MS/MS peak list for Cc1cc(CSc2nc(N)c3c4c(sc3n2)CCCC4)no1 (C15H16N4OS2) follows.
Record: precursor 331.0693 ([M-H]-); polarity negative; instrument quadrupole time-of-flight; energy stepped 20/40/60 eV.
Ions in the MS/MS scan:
Dominant [>30%]: 331.069 / 236.033 / 202.045
Intermediate [5-30%]: 150.038 / 176.042 / 174.013 / 177.049 / 82.030
